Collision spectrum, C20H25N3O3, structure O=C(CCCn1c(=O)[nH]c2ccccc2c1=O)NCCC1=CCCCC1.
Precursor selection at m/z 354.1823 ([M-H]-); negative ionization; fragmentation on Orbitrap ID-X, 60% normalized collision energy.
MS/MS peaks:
41.998[13%] 118.030[2%] 161.035[100%] 174.043[4%] 185.072[14%] 187.051[5%] 201.067[15%] 354.183[6%].
